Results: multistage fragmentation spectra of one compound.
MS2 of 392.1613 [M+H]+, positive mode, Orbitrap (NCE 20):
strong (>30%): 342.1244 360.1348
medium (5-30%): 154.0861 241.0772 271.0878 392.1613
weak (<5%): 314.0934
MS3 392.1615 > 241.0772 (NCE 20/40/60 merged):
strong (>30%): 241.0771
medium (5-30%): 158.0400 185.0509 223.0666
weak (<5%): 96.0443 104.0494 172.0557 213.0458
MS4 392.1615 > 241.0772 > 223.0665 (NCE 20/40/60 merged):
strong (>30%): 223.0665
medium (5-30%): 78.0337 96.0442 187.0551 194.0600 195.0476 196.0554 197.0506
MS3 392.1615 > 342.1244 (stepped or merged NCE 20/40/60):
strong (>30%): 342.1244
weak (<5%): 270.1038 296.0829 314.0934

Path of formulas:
C19H23FN3O5+ -(C5H13NO4)-> C14H10FN2O+ -(H2O)-> C14H8FN2+
C19H23FN3O5+ -(CH6O2)-> C18H17FN3O3+
Question: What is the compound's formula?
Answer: C19H22FN3O5
Question: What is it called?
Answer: METHYL 4-{[1-(ETHOXYCARBONYL)PIPERIDIN-4-YL]AMINO}-6-FLUORO-2-OXO-1,2-DIHYDROQUINOLINE-3-CARBOXYLATE
Question: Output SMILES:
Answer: CCOC(=O)N1CCC(Nc2c(C(=O)OC)c(=O)[nH]c3ccc(F)cc23)CC1
